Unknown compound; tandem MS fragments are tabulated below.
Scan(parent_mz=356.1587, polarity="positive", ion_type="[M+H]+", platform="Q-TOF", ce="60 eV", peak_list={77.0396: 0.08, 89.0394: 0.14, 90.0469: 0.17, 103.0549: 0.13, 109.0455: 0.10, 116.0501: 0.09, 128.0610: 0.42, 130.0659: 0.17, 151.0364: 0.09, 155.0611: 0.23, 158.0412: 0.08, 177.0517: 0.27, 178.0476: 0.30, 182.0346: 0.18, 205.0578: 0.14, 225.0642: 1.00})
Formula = C17H20F3N3O2
Smiles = OC1(CNCc2ccc(-n3ccc(C(F)(F)F)n3)cc2)CCOCC1
Name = 4-{[({4-[3-(trifluoromethyl)-1H-pyrazol-1-yl]phenyl}methyl)amino]methyl}oxan-4-ol
